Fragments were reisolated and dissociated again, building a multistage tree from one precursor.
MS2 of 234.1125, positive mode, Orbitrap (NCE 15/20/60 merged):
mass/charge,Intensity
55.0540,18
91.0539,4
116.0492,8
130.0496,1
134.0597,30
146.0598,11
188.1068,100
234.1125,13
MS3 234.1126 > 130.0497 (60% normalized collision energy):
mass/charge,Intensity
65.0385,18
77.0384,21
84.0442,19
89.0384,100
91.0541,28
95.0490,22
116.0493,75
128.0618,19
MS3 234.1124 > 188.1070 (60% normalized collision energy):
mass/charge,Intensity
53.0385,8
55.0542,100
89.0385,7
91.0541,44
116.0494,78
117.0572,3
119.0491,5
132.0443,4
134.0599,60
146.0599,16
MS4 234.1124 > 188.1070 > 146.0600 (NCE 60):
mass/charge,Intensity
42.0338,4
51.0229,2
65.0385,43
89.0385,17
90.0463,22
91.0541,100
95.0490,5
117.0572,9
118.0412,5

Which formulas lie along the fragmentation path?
C13H16NO3+ -(C8H8)-> C5H8NO3+
C13H16NO3+ -(CH2O2)-> C12H14NO+ -(C3H6)-> C9H8NO+
1. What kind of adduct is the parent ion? [M+H]+
2. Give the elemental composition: C13H15NO3
3. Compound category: Organic acids and derivatives / Carboxylic acids and derivatives
4. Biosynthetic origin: Alkaloids; Pseudoalkaloids; Isoindole alkaloids
5. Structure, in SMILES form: CC(C)C(C(=O)O)N1Cc2ccccc2C1=O
6. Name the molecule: (2R)-3-methyl-2-(1-oxo-2,3-dihydro-1H-isoindol-2-yl)butanoic acid
